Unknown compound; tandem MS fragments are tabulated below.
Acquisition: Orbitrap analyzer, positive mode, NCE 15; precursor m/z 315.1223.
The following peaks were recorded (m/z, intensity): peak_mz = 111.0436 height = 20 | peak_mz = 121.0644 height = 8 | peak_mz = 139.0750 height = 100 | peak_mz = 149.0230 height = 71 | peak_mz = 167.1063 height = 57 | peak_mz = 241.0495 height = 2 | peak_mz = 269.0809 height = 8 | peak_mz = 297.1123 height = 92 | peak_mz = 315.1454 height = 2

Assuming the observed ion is [M+H]+, M is 315.1223 - 1.0073 = 314.1150 Da.
Filtering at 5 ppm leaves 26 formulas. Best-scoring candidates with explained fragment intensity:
C8H16F2N6O5 0.0 ppm, 78%
C16H20F2O2S -0.6 ppm, 100%
C18H18O5 -1.3 ppm, 100%
C11H18N6O3S -3.5 ppm, 100%
C15H19FO6 -4.9 ppm, 99%
Tied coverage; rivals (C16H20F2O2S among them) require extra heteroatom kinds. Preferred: C18H18O5, -1.3 ppm, RDBE 10.
Working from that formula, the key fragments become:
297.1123 C18H17O4+, loss of water (H2O)
167.1063 C10H15O2+, loss of C8H4O3
149.0230 C8H5O3+, loss of C10H14O2
139.0750 C8H11O2+, loss of C10H8O3
121.0644 C8H9O+, loss of C10H10O4
These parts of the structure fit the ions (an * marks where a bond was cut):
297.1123 *C(=O)c1ccccc1C(=O)c1ccc(OCC)c(OCC)c1
167.1063 *c1ccc(OCC)c(OCC)c1
149.0230 *C(=O)c1ccccc1C(=O)O
Verdict: CCOc1ccc(C(=O)c2ccccc2C(=O)O)cc1OCC (formula C18H18O5).
